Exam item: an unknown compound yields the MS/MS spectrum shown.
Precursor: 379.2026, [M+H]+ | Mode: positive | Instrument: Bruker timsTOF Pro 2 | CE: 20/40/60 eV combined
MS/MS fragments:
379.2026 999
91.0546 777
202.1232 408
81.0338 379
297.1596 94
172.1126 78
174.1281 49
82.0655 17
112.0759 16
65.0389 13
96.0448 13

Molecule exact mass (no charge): 378.1943. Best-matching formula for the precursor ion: C23H27N2O3+. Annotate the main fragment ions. 297.1596 C18H21N2O2+, 202.1232 C13H16NO+, 172.1126 C12H14N+, 91.0546 C7H7+, 81.0338 C5H5O+. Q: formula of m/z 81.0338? C5H5O+. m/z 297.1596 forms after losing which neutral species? C5H6O. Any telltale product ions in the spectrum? 91.0546 = benzyl/tropylium. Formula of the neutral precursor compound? C23H26N2O3. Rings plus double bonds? 12. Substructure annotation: amide, tertiary amine, benzene ring, piperidine, furan. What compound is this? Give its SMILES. o1cccc1CN(Cc1ccco1)C(=O)C1CCN(Cc2ccccc2)CC1.
